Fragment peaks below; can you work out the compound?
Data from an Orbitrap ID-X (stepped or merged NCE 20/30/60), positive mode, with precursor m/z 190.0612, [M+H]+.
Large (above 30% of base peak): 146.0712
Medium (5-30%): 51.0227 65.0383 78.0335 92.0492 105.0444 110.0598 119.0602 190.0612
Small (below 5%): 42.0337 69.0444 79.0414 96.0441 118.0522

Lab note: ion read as [M+H]+, so M = 190.0612 - 1.0073 = 189.0539 Da.
With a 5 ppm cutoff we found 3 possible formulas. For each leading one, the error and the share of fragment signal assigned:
C9H7N3O2 +0.5 ppm, 100%
C6H11ClF3N +3.8 ppm, 0%
C4H10F3N3S -4.4 ppm, 8%
Only C9H7N3O2 explains m/z 146.0712, assigning it to C8H8N3+; C4H10F3N3S does not.
C9H7N3O2 is favoured by the fragmentation data (+0.5 ppm; RDBE 8).
Assign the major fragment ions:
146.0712 C8H8N3+, loss of carbon dioxide (CO2)
96.0441 C5H6NO+, loss of C4H2N2O
78.0335 C5H4N+, loss of C4H4N2O2
69.0444 C3H5N2+, loss of C6H3NO2
The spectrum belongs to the C9H7N3O2 compound c1nccn1-c1ccc(C(=O)O)nc1.
Closely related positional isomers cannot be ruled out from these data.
